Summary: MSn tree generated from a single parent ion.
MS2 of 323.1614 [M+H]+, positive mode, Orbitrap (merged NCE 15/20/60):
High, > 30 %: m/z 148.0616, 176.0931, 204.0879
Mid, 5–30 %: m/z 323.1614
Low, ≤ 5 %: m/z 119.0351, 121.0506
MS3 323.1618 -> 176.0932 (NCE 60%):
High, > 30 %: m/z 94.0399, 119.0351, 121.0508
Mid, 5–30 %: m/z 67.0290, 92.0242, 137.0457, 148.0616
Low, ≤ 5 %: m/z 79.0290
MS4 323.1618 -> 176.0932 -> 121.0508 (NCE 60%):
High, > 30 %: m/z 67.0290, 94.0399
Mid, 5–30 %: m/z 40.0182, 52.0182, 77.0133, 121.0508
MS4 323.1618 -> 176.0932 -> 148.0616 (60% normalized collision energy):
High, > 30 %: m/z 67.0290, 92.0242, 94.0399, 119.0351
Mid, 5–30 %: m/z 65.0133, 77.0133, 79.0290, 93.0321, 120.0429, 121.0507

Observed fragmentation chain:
C17H19N6O+ -(C9H9NO)-> C8H10N5+ -(C3H5N)-> C5H5N4+
C17H19N6O+ -(C9H9NO)-> C8H10N5+ -(C2H4)-> C6H6N5+
Q: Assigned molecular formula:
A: C17H18N6O
Q: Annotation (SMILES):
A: CCn1cnc2c(NCC(=O)N3CCc4ccccc43)ncnc21
